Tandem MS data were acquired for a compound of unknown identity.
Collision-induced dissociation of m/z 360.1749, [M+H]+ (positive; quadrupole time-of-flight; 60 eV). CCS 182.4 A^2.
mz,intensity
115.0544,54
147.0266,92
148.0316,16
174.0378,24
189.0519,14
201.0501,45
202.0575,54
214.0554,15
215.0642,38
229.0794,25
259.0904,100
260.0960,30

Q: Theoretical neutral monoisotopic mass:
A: 359.1667
Q: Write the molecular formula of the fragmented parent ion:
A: C19H26N3O2S+
Q: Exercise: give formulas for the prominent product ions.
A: 259.0904 C14H15N2OS+, 229.0794 C13H13N2S+, 215.0642 C12H11N2S+, 214.0554 C12H10N2S+, 201.0501 C11H9N2S+, 174.0378 C10H8NS+
Q: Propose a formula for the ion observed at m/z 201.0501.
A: C11H9N2S+
Q: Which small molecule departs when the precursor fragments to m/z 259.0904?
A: C5H11NO
Q: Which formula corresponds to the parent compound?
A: C19H25N3O2S
Q: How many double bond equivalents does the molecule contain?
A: 9
Q: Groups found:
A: amide; aniline nitrogen; benzene ring; morpholine; thiazole
Q: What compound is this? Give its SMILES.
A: CC(=O)NC(C)CCc1ccc(-c2csc(N3CCOCC3)n2)cc1
